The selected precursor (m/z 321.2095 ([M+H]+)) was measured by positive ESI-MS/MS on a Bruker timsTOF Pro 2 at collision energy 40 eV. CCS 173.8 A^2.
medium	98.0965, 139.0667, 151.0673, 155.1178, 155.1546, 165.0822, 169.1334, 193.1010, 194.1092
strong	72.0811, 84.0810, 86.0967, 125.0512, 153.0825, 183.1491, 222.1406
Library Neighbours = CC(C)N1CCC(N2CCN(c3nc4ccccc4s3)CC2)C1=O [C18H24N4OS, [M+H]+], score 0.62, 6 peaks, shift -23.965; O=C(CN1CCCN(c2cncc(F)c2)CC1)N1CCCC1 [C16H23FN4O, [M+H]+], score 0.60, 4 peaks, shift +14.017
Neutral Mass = 320.2012
Formula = C17H25FN4O
Smiles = CC(C)N1CCC(N2CCCN(c3cncc(F)c3)CC2)C1=O
Name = 3-[4-(5-fluoropyridin-3-yl)-1,4-diazepan-1-yl]-1-(propan-2-yl)pyrrolidin-2-one
